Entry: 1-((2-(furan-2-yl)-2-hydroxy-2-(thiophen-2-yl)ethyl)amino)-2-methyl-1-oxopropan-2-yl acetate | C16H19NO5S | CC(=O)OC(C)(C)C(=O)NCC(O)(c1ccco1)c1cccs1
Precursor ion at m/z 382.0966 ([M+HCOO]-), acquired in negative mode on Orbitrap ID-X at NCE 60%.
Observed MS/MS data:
41.9980 0.18
44.9976 1.00
57.0339 0.04
59.0132 0.30
68.0135 0.03
69.0339 0.08
82.9953 0.17
84.0447 0.05
95.0130 0.04
96.0447 0.10
102.0552 0.06
103.0392 0.04
108.0446 0.08
109.0286 0.05
124.0394 0.43
210.0757 0.07
